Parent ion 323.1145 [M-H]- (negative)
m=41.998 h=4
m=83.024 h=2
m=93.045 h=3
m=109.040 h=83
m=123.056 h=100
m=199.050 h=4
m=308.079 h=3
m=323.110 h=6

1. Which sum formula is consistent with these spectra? C17H16N4O3
2. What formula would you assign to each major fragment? 123.056 C6H7N2O-, 109.040 C5H5N2O-, 41.998 CNO-
3. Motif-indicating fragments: 41.998 = cyanate
4. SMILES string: Cc1cc(=O)n(CC(=O)NCc2ccc(-c3ccoc3)nc2)cn1
5. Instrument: Orbitrap ID-X
6. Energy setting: NCE 30
